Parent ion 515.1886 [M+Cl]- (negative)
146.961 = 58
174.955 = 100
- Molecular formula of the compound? C26H32N4O3S
- Please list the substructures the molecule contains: amide; aniline nitrogen; sulfonamide; benzene ring; indole; pyrrolidine
- Propose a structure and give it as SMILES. Cc1ccc2[nH]cc(CCNC(=O)c3ccc(N4CCCC4)c(S(=O)(=O)N4CCCC4)c3)c2c1
- Putative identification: N-[2-(5-METHYL-1H-INDOL-3-YL)ETHYL]-4-(PYRROLIDIN-1-YL)-3-(PYRROLIDINE-1-SULFONYL)BENZAMIDE
- Instrument: Orbitrap ID-X
- CE: NCE 60%
